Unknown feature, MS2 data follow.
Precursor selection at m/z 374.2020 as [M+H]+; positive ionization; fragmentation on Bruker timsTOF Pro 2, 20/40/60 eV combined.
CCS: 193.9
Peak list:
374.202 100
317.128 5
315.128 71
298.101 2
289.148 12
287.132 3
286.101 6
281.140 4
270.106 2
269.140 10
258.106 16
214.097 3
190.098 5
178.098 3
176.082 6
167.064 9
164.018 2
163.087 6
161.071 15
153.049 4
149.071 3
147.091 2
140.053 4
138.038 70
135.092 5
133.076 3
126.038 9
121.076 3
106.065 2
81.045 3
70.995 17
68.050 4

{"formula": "C19H27N5OS", "smiles": "CC(C)NC(=O)c1cnn2c1CC(CNCc1csc(C3CC3)n1)CC2"}
